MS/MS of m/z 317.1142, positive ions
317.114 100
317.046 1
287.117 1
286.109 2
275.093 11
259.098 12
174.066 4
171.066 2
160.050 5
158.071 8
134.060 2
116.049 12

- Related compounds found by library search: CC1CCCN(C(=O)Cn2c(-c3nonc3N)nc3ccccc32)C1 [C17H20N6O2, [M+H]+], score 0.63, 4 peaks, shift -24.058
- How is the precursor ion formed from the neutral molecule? [M+H]+
- neutral_monoisotopic_mass: 316.1073
- Assigned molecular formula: C17H12N6O
- Which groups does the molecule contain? nitrile, benzene ring, imidazole
- Structural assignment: N#Cc1ccccc1Cn1c(-c2nonc2N)nc2ccccc21
- What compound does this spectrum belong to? 2-[2-(4-Amino-furazan-3-yl)-benzoimidazol-1-ylmethyl]-benzonitrile
- Instrument: Orbitrap ID-X
- Collision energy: NCE 20%
